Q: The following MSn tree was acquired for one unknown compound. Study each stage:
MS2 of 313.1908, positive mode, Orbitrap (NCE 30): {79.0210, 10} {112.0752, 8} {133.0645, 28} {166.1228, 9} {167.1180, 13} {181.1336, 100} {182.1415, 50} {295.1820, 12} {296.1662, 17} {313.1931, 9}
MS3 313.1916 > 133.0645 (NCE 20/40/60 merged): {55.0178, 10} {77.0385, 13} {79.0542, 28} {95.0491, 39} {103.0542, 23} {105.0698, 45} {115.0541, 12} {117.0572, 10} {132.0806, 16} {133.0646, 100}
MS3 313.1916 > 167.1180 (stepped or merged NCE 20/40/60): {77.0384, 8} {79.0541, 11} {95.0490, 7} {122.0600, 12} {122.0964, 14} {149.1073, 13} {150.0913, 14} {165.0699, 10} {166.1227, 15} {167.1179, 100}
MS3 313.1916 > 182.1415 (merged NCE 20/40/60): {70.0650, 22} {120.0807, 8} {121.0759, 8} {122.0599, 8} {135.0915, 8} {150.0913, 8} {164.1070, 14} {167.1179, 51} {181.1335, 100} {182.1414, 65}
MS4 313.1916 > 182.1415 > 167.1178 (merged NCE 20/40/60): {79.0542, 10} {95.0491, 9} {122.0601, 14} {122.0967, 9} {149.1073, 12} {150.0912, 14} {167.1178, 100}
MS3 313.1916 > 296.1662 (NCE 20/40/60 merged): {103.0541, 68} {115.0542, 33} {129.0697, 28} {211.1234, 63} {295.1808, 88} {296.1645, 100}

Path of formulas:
C19H25N2O2+ -(C10H16N2O)-> C9H9O+
C19H25N2O2+ -(C10H10O)-> C9H15N2O+
C19H25N2O2+ -(C9H7O)-> C10H18N2O+ -(CH3)-> C9H15N2O+
C19H25N2O2+ -(H3N)-> C19H22NO2+
Q: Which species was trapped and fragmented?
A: [M+H-H2O]+
Q: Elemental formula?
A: C19H26N2O3
Q: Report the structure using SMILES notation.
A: CC1(C)C2OCCCC2C1(N)C(=O)NC1c2ccccc2CC1O
